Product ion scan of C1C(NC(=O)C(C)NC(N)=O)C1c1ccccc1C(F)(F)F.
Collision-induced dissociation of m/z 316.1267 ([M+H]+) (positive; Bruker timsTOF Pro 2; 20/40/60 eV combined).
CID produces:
[
mass=87.0565, height=23;
mass=126.0321, height=12;
mass=162.0734, height=100;
mass=162.0845, height=28;
mass=164.0440, height=26;
mass=185.0554, height=20;
mass=185.0596, height=16;
mass=202.0850, height=81;
mass=230.0941, height=2;
mass=273.1215, height=71
]
Collision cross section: 238.5
